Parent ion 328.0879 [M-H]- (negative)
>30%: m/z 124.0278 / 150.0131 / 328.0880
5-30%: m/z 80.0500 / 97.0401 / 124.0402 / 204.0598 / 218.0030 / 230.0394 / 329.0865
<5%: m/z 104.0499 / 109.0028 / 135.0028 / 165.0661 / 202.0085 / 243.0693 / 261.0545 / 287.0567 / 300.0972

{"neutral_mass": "329.0946", "candidate_formulas": "C11H18ClF2N3O4 (-0.6 ppm), C15H15N5O2S (+1.6 ppm), C10H13F2N9S (-9.4 ppm); 62 CHNOPSFCl formulas within 10 ppm", "formula": "C15H15N5O2S", "precursor_ion": "C15H14N5O2S-", "fragments": "230.0394 C11H8N3OS-, 204.0598 C10H10N3S-, 150.0131 C6H4N3S-, 135.0028 C6H3N2S-, 124.0402 C6H6NO2-, 97.0401 C4H5N2O-, 80.0500 C5H6N-", "smiles": "Cc1nocc1NC(=O)C1CCCN1c1ncnc2sccc12", "instrument": "Bruker timsTOF Pro 2", "collision_energy": "20 eV", "ccs": "183.0"}
